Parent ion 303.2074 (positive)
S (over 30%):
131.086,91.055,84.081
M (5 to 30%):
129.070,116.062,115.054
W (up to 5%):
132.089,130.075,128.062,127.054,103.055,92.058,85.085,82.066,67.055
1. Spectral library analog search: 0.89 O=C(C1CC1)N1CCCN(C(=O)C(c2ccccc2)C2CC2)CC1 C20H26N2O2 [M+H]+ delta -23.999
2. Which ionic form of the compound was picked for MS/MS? [M+H]+
3. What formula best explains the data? C18H26N2O2
4. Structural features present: urea, benzene ring, piperidine
5. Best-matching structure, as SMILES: CCOC1CCN(C(=O)NC2CCc3ccccc3C2)CC1
6. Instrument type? Bruker timsTOF Pro 2
7. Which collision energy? 60 eV
8. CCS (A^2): 176.3
